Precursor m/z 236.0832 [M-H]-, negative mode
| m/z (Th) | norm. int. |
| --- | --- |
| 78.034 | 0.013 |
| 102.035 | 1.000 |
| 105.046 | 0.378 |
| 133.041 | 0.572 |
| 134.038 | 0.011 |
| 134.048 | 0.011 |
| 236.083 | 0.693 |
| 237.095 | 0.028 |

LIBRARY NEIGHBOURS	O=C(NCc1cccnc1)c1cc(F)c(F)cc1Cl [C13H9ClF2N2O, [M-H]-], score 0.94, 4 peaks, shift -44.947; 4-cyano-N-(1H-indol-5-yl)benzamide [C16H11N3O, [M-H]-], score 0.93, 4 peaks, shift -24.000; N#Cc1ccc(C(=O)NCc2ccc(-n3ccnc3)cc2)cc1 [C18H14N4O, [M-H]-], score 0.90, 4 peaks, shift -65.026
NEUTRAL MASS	237.0902
FORMULA	C14H11N3O
PRECURSOR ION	C14H10N3O-
FRAGMENTS	133.041 C7H5N2O-; 105.046 C6H5N2-; 102.035 C7H4N-
NAME	3-cyano-N-[(pyridin-4-yl)methyl]benzamide
SMILES	N#Cc1cccc(C(=O)NCc2ccncc2)c1
INSTRUMENT	Bruker timsTOF Pro 2
COLLISION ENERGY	20 eV
CCS	155.9
